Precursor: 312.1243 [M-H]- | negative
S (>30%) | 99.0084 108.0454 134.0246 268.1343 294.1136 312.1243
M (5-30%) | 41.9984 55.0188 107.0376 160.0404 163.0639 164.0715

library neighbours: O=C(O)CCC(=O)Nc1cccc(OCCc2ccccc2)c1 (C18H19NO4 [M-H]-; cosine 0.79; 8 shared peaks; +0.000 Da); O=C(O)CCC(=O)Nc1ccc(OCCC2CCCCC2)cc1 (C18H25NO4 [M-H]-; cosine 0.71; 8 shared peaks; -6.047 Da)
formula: C18H19NO4
fragments: 294.1136 C18H16NO3-; 268.1343 C17H18NO2-; 134.0246 C7H4NO2-; 108.0454 C6H6NO-; 99.0084 C4H3O3-
rdbe: 10
smiles: O=C(Nc1cccc(OC)c1)C1C(C(=O)O)C2C=CC1C21CC1
instrument: Orbitrap ID-X, MSn scans merged into one pseudo-MS2
collision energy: merged NCE 20/30/40/60
